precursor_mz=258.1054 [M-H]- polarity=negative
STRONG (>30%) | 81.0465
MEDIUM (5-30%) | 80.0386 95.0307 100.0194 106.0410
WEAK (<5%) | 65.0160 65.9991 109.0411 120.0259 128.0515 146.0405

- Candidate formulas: C14H14FN3O (+2.3 ppm), C14H17N3S (-6.3 ppm), C10H20ClF2NO2 (-9.2 ppm); 15 CHNOPSFCl formulas within 10 ppm
- Empirical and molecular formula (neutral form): C14H14FN3O
- 2D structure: Cc1[nH]ncc1C(=O)NC1(c2ccc(F)cc2)CC1
- What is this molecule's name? N-[1-(4-fluorophenyl)cyclopropyl]-5-methyl-1H-pyrazole-4-carboxamide
- Instrument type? Bruker timsTOF Pro 2
- CE: 60 eV
- Collision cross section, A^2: 165.2
